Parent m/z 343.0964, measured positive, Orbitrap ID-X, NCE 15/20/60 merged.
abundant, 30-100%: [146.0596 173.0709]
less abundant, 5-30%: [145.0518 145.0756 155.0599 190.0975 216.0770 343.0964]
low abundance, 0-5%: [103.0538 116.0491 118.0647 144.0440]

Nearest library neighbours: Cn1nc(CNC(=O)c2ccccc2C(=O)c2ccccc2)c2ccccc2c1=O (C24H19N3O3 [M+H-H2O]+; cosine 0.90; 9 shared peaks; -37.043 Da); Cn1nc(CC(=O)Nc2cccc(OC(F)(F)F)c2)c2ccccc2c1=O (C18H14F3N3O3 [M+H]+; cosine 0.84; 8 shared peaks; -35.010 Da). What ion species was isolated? [M+H]+. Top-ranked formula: C17H15ClN4O2. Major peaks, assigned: 216.0770 C11H10N3O2+, 190.0975 C10H12N3O+, 173.0709 C10H9N2O+, 155.0599 C10H7N2+, 145.0756 C9H9N2+, 144.0440 C9H6NO+. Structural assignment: O=c1c2ccccc2c(CNC(=O)Nc2ccccc2Cl)nn1C.
